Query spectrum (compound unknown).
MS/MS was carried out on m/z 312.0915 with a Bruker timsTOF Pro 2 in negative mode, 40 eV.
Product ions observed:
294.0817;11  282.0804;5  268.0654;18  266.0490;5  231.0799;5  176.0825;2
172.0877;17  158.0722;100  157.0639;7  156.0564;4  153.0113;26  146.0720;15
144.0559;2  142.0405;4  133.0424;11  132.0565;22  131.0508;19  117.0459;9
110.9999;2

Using [M-H]-, the arithmetic 312.0915 + 1.0073 gives 313.0988 Da for M.
Accurate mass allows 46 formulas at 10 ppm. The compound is C17H16ClN3O (+1.9 ppm, 11 rings plus double bonds).
Product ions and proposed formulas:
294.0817 C17H13ClN3-, loss of water (H2O)
268.0654 C15H11ClN3-, loss of C2H4O
172.0877 C10H10N3-, loss of C7H5ClO
158.0722 C9H8N3-, loss of C8H7ClO
153.0113 C8H6ClO-, loss of C9H9N3
146.0720 C8H8N3-, loss of C9H7ClO
132.0565 C7H6N3-, loss of C10H9ClO
131.0508 C9H7O-, loss of C8H8ClN3
117.0459 C7H5N2-, loss of C10H10ClNO
Thus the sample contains 2-[(2S)-2-(4-chlorophenyl)morpholin-4-yl]-1H-1,3-benzodiazole (C17H16ClN3O), drawn as Clc1ccc(C2CN(c3nc4ccccc4[nH]3)CCO2)cc1.
